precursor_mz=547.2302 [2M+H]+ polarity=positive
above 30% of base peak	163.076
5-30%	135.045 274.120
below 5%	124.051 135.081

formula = C14H15N3O3
smiles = Oc1cc(NCc2ccc3c(c2)OCCCO3)ncn1
instrument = Bruker timsTOF Pro 2
collision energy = 60 eV
ccs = 215.9
